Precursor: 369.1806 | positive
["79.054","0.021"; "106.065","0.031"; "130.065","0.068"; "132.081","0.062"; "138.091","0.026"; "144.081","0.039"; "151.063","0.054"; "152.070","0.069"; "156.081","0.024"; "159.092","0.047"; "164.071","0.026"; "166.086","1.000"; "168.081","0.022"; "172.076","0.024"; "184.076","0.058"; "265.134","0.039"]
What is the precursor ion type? [M+H]+. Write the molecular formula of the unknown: C21H24N2O4. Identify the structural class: Alkaloids and derivatives > Macroline alkaloids. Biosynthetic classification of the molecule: Alkaloids > Tryptophan alkaloids. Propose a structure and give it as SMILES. CC=C1CN2C3Cc4c([nH]c5ccccc45)C2(O)CC1C3(CO)C(=O)OC. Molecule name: 19Z-16-epi-Voacarpine. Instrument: Orbitrap ID-X. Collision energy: NCE 60.
